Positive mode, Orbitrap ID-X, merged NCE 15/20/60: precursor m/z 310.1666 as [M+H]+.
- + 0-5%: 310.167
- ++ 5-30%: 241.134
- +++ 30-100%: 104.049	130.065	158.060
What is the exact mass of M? 309.1590. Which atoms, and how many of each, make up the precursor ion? C17H20N5O+. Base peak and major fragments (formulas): 241.134 C15H17N2O+; 158.060 C10H8NO+; 130.065 C9H8N+. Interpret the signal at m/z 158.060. C10H8NO+. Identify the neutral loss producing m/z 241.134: C2H3N3. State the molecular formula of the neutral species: C17H19N5O. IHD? 11. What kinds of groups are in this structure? tertiary amine; benzene ring; piperidine. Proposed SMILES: c1ccc(-c2ncc(CN3CCCC(n4cncn4)C3)o2)cc1.
